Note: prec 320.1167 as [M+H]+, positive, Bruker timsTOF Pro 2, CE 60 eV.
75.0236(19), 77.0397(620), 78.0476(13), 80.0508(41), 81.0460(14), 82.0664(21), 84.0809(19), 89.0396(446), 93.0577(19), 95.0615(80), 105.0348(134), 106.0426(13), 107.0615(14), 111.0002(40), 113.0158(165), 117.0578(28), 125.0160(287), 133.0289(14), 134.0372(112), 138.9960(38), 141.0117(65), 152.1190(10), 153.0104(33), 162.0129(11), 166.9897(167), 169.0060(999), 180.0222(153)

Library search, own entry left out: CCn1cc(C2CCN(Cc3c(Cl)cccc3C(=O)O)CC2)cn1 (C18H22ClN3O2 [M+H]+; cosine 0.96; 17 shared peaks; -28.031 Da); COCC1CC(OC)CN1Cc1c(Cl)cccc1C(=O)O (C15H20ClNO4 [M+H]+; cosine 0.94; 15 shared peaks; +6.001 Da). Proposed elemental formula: C16H18ClN3O2. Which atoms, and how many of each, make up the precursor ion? C16H19ClN3O2+. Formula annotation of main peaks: 169.0060 C8H6ClO2+; 166.9897 C8H4ClO2+; 125.0160 C7H6Cl+; 89.0396 C7H5+; 77.0397 C6H5+. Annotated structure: O=C(O)c1cccc(Cl)c1CN1CCC(c2cn[nH]c2)CC1.
